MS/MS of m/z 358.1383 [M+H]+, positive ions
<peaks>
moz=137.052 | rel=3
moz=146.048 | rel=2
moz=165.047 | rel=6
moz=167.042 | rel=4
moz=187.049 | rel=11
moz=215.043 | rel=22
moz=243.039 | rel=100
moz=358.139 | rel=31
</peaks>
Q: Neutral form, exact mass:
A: 357.1300
Q: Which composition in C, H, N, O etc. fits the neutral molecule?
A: C16H18F3N3O3
Q: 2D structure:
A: CN(CC1CCCO1)C(=O)c1ccc2c(c1)[nH]c(=O)n2CC(F)(F)F
Q: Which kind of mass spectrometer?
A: Bruker timsTOF Pro 2
Q: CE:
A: stepped 20/40/60 eV
Q: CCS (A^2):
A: 182.4
